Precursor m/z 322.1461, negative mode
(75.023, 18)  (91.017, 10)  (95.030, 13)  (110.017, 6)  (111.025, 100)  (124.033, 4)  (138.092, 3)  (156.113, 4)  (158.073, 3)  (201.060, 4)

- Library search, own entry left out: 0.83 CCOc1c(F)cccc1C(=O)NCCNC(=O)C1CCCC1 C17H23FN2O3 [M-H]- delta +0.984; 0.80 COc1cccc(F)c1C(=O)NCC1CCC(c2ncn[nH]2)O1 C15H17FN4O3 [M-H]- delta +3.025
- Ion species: [M-H]-
- Which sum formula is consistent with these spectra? C17H22FNO4
- Which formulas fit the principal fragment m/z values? 111.025 C6H4FO-, 95.030 C6H4F-, 75.023 C6H3-
- Predicted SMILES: CCOc1c(F)cccc1C(=O)N1CCCC(CCC(=O)O)C1
- Instrument: Bruker timsTOF Pro 2
- Collision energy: 60 eV
- CCS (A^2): 185.0
